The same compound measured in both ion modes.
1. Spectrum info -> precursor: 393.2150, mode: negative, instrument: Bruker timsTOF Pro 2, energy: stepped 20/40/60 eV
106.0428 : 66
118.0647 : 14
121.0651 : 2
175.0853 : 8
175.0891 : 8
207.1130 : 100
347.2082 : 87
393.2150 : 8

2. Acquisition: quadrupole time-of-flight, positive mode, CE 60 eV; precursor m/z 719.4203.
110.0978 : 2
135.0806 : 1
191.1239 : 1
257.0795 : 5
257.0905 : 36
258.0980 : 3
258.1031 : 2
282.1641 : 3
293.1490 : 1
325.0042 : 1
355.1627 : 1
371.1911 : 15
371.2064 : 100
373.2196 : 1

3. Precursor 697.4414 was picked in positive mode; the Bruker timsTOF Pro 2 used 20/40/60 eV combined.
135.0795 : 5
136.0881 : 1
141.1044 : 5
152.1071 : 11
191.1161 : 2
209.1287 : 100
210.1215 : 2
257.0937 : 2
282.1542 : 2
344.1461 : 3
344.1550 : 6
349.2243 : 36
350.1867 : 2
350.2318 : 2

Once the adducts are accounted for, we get 348.2168 from 393.2150 as [M+HCOO]-; 348.2155 from 719.4203 as [2M+Na]+; 348.2171 from 697.4414 as [2M+H]+.
Formula: C18H28N4O3
Fragments: from the [2M+Na]+ precursor, 371.2064 C18H28N4NaO3+; 257.0905 C12H14N2NaO3+
Smiles: COc1ccccc1CCNC(=O)CNC(=O)NC1CCC(N)CC1
